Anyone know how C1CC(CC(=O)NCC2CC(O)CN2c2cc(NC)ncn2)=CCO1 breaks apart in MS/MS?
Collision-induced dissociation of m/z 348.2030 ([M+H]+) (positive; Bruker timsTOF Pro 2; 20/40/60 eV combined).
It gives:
strong (>30%): 207.1248 348.2034
medium (5-30%): 125.0826 145.0767 149.0830 167.0937 189.1142 224.1508 250.1300 318.1924
weak (<5%): 81.0452 82.0655 95.0610 104.0501 123.0561 137.0830 163.0968 232.1203 300.1810 330.1913
Ion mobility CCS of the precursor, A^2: 187.3
